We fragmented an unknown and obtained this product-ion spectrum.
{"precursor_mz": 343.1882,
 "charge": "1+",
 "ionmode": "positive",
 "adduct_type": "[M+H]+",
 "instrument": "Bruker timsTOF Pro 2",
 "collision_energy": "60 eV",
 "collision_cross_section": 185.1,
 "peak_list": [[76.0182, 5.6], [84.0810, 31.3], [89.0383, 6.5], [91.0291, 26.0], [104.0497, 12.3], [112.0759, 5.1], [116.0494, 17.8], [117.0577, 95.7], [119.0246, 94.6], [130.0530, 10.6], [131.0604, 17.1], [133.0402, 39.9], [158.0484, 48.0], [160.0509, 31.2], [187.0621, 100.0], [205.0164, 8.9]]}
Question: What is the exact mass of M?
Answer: 342.1804
Question: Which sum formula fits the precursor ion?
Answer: C17H23N6O2+
Question: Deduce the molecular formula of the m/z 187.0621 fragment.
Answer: C9H7N4O+
Question: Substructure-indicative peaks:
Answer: 84.0810 = tetrahydropyridinium (piperidine type)
Question: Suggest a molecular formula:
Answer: C17H22N6O2
Question: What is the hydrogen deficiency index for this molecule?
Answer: 10
Question: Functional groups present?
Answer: amide; urea; pyridine; piperidine; pyrazole
Question: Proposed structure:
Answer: CCNC(=O)C1CCCN(C(=O)Nc2ccc(-n3cccn3)nc2)C1
